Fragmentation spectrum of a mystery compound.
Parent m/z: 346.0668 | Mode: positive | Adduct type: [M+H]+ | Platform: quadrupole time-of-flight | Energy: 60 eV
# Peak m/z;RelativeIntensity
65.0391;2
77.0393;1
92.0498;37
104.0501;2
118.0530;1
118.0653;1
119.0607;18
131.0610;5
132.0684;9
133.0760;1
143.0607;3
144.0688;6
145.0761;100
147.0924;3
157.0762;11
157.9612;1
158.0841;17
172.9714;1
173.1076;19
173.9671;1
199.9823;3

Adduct [M+H]+ -> M = 346.0668 - 1.0073 = 345.0595 Da
The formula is C15H16BrN5 (+1.8 ppm, RDBE 10).
Fragment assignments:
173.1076 C11H13N2+, loss of C4H4BrN3
158.0841 C10H10N2+, loss of C5H7BrN3
157.0762 C10H9N2+, loss of C5H8BrN3
145.0761 C9H9N2+, loss of C6H8BrN3
144.0688 C9H8N2+, loss of C6H9BrN3
143.0607 C9H7N2+, loss of C6H10BrN3
132.0684 C8H8N2+, loss of C7H9BrN3
131.0610 C8H7N2+, loss of C7H10BrN3
119.0607 C7H7N2+, loss of C8H10BrN3
Confirmed: CCn1c(C(C)Nc2ncc(Br)cn2)nc2ccccc21 (C15H16BrN5).
